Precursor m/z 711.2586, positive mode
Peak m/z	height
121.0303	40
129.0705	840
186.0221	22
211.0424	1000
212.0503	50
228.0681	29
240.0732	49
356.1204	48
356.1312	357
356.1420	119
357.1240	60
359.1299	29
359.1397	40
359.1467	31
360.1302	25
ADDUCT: [2M+H]+
FORMULA: C20H21NO3S
FRAGMENTS: 356.1312 C20H22NO3S+, 211.0424 C10H11O3S+, 129.0705 C10H9+
GROUPS: amide; sulfone; benzene ring
SMILES: CC(C)S(=O)(=O)c1ccc(C(=O)NC2C3Cc4ccccc4C32)cc1
INSTRUMENT: Bruker timsTOF Pro 2
COLLISION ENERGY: 40 eV
CCS: 279.5
